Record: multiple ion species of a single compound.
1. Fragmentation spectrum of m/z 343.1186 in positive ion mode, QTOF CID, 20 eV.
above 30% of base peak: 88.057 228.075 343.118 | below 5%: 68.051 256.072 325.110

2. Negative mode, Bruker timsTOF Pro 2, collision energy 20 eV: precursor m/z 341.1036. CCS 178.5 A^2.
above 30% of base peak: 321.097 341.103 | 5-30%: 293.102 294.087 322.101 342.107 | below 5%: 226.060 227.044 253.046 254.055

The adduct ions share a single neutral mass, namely 342.1113 from 343.1186 as [M+H]+; 342.1109 from 341.1036 as [M-H]-.
- Predicted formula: C15H14F4N4O
- Annotate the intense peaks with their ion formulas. from the [M-H]- precursor, 321.097 C15H12F3N4O-; 294.087 C14H11F3N3O-; 293.102 C14H12F3N4-; 226.060 C10H7F3N3-
- What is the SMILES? O=C(Nc1cnn(-c2ccc(C(F)(F)F)cc2)c1)C1CC(F)CN1
